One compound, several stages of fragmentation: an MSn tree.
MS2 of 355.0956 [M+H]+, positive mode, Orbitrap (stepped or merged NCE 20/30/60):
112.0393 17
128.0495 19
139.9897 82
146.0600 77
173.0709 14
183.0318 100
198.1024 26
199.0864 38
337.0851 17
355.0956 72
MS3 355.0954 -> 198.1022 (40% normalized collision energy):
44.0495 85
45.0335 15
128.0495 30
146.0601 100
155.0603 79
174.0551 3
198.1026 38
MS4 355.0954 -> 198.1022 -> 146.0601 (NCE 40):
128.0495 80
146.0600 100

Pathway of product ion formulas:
C18H16ClN4O2+ -(C6H4ClNO2)-> C12H12N3+
FORMULA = C18H15ClN4O2
SMILES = O=C(NCCNC(=O)c1cccnc1Cl)c1ccc2ccccc2n1
NAME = N-(2-{[(2-chloro-3-pyridinyl)carbonyl]amino}ethyl)-2-quinolinecarboxamide
